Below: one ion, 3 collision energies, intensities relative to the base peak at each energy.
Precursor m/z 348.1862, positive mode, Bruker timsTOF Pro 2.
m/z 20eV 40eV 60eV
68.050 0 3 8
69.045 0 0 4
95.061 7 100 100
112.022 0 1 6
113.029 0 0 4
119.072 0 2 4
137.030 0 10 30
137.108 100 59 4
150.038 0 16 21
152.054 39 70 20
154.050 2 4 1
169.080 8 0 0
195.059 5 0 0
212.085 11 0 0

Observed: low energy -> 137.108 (C8H13N2+) base peak; high energy -> 95.061 (C5H7N2+) base peak.
adduct	[M+H]+
formula	C17H25N5OS
smiles	Cc1csc(C(NC(=O)NC(C)c2cnn(C(C)C)c2)C2CC2)n1
